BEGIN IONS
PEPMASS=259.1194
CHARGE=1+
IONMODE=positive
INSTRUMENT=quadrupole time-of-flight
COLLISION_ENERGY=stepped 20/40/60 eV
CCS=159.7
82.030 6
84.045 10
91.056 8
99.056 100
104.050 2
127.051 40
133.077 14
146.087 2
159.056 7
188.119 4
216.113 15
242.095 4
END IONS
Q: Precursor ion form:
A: [M+H]+
Q: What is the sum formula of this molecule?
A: C13H14N4O2
Q: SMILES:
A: Cc1ccc(-c2noc(C3(NC(N)=O)CC3)n2)cc1
